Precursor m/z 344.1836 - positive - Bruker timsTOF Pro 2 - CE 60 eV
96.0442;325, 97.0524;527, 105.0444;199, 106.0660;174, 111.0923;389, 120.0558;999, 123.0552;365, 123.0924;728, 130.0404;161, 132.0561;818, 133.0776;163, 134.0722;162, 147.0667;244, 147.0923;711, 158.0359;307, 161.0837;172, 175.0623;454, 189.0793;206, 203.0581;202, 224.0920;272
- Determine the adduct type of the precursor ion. [M+H]+
- Candidate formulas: C16H21N7O2 (+1.9 ppm), C17H30NO2PS (+8.3 ppm), C16H23F6N (+8.3 ppm), C16H26FN3O2S (+9.8 ppm); 42 CHNOPSFCl formulas within 10 ppm
- Chemical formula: C16H21N7O2
- Which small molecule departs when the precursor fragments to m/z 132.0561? C9H16N4O2
- What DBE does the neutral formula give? 10
- Can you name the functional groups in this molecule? amide; lactam; pyrazole
- Propose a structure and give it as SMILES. Cc1nn(C)c(C)c1C1C(Nc2cncc(C(N)=O)n2)CC(=O)N1C
